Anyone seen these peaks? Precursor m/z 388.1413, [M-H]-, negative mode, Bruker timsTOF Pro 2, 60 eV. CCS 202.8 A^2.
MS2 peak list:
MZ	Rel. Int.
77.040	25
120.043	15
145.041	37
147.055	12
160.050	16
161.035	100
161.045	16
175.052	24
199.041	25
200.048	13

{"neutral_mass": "389.1488", "precursor_ion": "C21H18N5O3-", "fragments": "200.048 C10H6N3O2-; 175.052 C9H7N2O2-; 161.035 C8H5N2O2-; 145.041 C8H5N2O-; 77.040 C6H5-", "formula": "C21H19N5O3", "rdbe": "15", "groups": "amide, benzene ring, imidazole, pyrimidine", "smiles": "c1cn(Cc2ccc(CNC(=O)Cn3c(=O)[nH]c(=O)c4ccccc43)cc2)cn1"}
